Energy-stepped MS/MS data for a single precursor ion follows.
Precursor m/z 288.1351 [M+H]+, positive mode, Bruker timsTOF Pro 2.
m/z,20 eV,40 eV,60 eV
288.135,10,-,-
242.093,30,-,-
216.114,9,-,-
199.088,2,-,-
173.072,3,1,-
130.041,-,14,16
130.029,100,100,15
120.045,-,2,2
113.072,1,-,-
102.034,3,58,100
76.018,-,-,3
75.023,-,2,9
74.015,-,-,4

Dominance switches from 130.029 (C8H4NO+) to 102.034 (C7H4N+) across the collision energy range.
Q: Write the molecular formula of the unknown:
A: C15H17N3O3
Q: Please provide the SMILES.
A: CCOC(=O)N1CCN(C(=O)c2cccc(C#N)c2)CC1
